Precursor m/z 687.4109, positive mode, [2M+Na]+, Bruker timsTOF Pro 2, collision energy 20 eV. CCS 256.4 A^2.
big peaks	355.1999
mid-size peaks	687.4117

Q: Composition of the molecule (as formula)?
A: C19H28N2O3
